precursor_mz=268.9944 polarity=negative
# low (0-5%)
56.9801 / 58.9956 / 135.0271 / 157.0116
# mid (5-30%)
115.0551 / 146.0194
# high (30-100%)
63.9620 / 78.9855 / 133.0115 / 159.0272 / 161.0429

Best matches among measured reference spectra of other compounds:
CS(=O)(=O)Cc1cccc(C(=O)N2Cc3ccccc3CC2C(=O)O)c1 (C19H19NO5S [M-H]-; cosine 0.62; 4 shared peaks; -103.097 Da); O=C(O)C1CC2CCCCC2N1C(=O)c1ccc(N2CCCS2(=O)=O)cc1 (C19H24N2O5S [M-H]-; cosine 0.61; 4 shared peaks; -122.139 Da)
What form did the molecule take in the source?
[M-H]-
Possible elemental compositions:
C7H6F3N2O4P (-0.2 ppm), C11H10O4S2 (-1.4 ppm), C5H9F3O7S (-1.6 ppm), C10H5F2N2O3P (+4.0 ppm), C10H8FN2O2PS (-4.2 ppm); 21 CHNOPSFCl formulas within 5 ppm
From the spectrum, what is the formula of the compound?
C11H10O4S2
Calculate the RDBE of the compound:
7
Structure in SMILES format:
CS(=O)(=O)Cc1c(C(=O)O)sc2ccccc12
Which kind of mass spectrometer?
Orbitrap ID-X
CE:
NCE 60
